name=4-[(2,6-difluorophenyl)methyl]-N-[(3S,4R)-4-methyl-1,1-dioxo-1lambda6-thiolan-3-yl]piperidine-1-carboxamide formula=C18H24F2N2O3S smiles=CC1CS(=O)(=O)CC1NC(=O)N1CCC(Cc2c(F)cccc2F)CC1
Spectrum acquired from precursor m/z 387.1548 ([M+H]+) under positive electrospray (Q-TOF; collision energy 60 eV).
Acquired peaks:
S (above 30% of base peak) at m/z 127.0360 [C7H5F2+].
M (5-30%) at m/z 153.0518 [C9H7F2+], 141.0518 [C8H7F2+], 133.0457.
CCS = 191.0
